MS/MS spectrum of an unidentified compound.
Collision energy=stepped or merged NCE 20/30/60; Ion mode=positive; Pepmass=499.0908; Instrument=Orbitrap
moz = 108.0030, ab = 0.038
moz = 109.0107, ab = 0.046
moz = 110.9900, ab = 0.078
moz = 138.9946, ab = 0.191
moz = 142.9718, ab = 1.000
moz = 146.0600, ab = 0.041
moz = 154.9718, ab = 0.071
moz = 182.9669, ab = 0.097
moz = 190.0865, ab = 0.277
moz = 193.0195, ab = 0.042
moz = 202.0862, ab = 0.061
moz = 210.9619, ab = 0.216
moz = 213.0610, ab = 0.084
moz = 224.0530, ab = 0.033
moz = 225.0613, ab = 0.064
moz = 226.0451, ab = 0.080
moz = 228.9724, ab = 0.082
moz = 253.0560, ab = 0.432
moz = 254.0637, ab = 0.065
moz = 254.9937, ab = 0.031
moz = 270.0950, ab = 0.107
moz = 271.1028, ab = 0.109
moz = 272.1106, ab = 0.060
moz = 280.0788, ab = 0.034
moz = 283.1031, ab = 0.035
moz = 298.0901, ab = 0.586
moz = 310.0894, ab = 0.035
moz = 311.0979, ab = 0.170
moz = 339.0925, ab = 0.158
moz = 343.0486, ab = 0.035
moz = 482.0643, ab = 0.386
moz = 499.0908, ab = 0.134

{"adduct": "[M+H]+", "formula": "C25H23ClN2O3S2", "smiles": "O=C1CC(c2ccc(N3CCOCC3)cc2)(c2ccsc2)NC(=O)C1Sc1ccccc1Cl"}
